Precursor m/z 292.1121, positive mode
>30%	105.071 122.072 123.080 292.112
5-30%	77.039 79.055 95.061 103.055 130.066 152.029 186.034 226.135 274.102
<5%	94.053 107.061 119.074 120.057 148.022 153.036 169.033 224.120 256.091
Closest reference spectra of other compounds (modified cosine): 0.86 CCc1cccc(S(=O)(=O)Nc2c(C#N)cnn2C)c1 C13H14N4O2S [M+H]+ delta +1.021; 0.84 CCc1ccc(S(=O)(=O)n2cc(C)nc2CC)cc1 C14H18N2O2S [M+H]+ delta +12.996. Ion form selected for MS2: [M+H]+. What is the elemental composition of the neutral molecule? C14H17N3O2S. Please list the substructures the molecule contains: sulfonamide; benzene ring; pyrimidine. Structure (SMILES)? CCc1ccccc1S(=O)(=O)NCc1nccc(C)n1. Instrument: Bruker timsTOF Pro 2. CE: 20/40/60 eV combined. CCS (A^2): 166.0.
